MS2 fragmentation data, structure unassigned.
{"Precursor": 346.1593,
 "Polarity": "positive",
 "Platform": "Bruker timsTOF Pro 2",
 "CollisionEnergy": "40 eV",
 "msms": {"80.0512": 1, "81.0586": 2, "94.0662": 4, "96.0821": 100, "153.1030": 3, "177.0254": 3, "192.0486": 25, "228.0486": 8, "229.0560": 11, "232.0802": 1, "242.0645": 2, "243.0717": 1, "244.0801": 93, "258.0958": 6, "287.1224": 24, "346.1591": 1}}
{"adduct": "[M+H]+", "formula": "C18H23N3O2S", "name": "2-{4-[4-(2-methoxyphenyl)-1,3-thiazol-2-yl]piperidin-1-yl}-N-methylacetamide", "smiles": "CNC(=O)CN1CCC(c2nc(-c3ccccc3OC)cs2)CC1"}
